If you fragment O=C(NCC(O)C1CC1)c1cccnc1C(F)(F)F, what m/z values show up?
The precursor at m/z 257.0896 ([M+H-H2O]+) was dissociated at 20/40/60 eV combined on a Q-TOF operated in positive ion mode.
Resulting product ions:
mass/charge  norm. int.
67.0545  63
76.0184  73
96.0249  400
146.0221  633
171.0367  21
174.0168  1000
203.0431  62
257.0893  172
CCS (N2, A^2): 146.7
